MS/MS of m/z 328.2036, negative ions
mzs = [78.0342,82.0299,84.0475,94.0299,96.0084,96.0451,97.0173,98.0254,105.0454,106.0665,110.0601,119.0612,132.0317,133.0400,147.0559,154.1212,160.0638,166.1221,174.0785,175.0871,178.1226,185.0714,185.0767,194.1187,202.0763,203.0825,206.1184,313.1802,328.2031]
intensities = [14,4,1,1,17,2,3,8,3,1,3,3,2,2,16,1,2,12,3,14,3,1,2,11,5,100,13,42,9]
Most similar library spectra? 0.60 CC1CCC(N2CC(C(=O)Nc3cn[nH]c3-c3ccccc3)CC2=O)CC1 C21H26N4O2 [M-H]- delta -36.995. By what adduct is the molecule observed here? [M-H]-. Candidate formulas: C19H27N3O2 (+1.7 ppm), C16H28FN3O3 (-1.8 ppm), C14H25F2N7 (-9.3 ppm); 19 CHNOPSFCl formulas within 10 ppm. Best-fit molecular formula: C19H27N3O2. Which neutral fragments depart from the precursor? CH3 (a methyl radical) to 313.1802. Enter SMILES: C1CC(N2CC(C(=O)NC(C)c3ccncc3)CC2=O)CCC1C. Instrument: Bruker timsTOF Pro 2. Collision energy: 40 eV. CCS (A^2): 190.9.
